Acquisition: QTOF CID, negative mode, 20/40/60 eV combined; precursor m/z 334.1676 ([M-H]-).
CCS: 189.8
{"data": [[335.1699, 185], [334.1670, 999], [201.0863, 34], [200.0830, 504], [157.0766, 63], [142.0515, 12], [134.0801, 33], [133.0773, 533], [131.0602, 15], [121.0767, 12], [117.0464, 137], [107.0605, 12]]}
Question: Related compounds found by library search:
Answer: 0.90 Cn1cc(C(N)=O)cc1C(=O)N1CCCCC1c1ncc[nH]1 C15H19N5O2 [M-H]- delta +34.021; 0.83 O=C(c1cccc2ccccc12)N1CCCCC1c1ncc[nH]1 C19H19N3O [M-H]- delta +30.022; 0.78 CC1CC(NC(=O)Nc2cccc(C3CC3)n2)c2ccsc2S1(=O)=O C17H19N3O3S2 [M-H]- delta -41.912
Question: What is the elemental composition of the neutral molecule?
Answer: C19H21N5O
Question: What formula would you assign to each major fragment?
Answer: 200.0830 C11H10N3O-, 133.0773 C8H9N2-, 117.0464 C7H5N2-
Question: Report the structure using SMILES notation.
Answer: Cc1ccnn1-c1ccc(C(=O)N2CCCCC2c2ncc[nH]2)cc1
Question: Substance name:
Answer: 2-(1H-imidazol-2-yl)-1-[4-(5-methyl-1H-pyrazol-1-yl)benzoyl]piperidine
